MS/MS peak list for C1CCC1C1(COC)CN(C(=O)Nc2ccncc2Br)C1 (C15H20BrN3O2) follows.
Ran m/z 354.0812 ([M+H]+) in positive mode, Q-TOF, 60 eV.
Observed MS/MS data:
strong (>30%): 120.0324 [C6H4N2O+] 198.9508 [C6H4BrN2O+]
medium (5-30%): 77.0389 [C6H5+] 79.0546 [C6H7+] 91.0545 [C7H7+] 92.0373 [C5H4N2+] 119.0245 [C6H3N2O+] 173.9558
weak (<5%): 94.0662 [C6H8N+] 103.0553 [C8H7+] 105.0703 [C8H9+] 172.9686
CCS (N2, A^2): 179.3
